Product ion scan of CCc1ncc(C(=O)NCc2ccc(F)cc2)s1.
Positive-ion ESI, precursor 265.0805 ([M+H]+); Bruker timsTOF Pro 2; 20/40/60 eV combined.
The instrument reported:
265.0814;100 C13H14FN2OS+, 114.0377;55 C5H8NS+, 109.0455;15 C7H6F+, 99.0143;50, 86.0066;8, 83.0300;3
